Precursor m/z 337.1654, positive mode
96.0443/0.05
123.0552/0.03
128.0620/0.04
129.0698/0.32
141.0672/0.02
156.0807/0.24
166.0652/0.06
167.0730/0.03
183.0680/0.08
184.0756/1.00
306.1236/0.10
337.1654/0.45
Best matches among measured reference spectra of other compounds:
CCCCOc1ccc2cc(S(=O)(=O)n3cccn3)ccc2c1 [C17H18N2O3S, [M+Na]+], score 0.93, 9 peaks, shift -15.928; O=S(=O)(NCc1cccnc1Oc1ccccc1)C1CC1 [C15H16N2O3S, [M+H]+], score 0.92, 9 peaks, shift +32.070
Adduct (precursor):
[M+H]+
What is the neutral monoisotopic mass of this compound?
336.1586
Chemical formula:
C19H20N4O2
Can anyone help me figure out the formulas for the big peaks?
306.1236 C18H16N3O2+, 184.0756 C12H10NO+, 156.0807 C11H10N+
Q: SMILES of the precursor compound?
CCn1ccc(C(=O)N(C)Cc2cccnc2Oc2ccccc2)n1
Title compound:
1-ETHYL-N-METHYL-N-[(2-PHENOXYPYRIDIN-3-YL)METHYL]-1H-PYRAZOLE-3-CARBOXAMIDE
Which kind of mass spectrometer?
Orbitrap ID-X
Energy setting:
merged NCE 15/20/60
